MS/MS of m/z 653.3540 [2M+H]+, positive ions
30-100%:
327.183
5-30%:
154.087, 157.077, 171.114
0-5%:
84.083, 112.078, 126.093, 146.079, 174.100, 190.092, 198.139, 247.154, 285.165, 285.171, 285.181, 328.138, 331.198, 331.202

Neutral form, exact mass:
326.1743
What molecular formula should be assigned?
C18H22N4O2
Fragment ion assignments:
327.183 C18H23N4O2+, 171.114 C8H15N2O2+, 157.077 C10H9N2+, 154.087 C8H12NO2+
Present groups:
amide; benzene ring; piperidine; imidazole
Structure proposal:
CC(=O)N1CCCC(C(=O)NCc2ncc(-c3ccccc3)[nH]2)C1
Instrument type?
Bruker timsTOF Pro 2
CE:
20/40/60 eV combined
